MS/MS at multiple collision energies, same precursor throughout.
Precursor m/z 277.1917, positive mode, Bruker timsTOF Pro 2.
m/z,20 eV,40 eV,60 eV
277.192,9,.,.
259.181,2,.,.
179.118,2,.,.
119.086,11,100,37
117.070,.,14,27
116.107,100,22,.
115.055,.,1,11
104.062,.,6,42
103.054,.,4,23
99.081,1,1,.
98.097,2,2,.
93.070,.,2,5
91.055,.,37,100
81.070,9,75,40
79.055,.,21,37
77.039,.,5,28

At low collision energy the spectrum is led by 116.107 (C6H14NO+); at high energy, 91.055 (C7H7+) takes over.
adduct: [M+H]+
fragments: 119.086 C9H11+, 117.070 C9H9+, 116.107 C6H14NO+, 115.055 C9H7+, 104.062 C8H8+, 103.054 C8H7+, 91.055 C7H7+, 81.070 C6H9+
formula: C16H24N2O2
name: 1-[(4-ethylphenyl)methyl]-3-[(1S,3R)-3-(hydroxymethyl)cyclopentyl]urea
smiles: C(=O)(NCc1ccc(CC)cc1)NC1CCC(CO)C1
